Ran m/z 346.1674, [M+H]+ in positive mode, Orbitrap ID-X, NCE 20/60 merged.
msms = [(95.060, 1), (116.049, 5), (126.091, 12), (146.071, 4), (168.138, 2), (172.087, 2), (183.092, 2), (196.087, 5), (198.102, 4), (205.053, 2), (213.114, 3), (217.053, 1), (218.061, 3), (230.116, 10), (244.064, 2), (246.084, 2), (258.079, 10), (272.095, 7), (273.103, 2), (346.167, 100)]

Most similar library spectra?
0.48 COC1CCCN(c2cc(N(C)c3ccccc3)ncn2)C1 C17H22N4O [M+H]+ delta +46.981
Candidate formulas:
C18H24N3O2P (-1.4 ppm), C19H24ClN3O (-1.9 ppm), C12H23F4N5S (-2.6 ppm); 25 CHNOPSFCl formulas within 5 ppm
Which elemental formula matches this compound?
C19H24ClN3O
Fragment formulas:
272.095 C15H15ClN3+, 258.079 C14H13ClN3+, 196.087 C12H10N3+
Give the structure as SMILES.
c1(-c2nc(C)c(CCCC)c(N3CCOCC3)n2)ccc(Cl)cc1
